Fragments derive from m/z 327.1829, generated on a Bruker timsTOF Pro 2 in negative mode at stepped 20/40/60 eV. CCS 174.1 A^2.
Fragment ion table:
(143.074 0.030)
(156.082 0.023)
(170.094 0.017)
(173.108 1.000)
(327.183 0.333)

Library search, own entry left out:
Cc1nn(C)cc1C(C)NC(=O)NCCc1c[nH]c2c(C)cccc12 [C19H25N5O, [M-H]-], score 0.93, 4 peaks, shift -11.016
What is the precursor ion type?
[M-H]-
How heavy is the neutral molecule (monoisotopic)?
328.1899
Molecular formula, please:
C18H24N4O2
Assign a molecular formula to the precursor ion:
C18H23N4O2-
Main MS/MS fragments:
173.108 C11H13N2-, 143.074 C10H9N-
State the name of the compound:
3-[2-(7-methyl-1H-indol-3-yl)ethyl]-1-(1-methyl-6-oxopiperidin-3-yl)urea
Best-matching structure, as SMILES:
Cc1cccc2c(CCNC(=O)NC3CCC(=O)N(C)C3)c[nH]c12
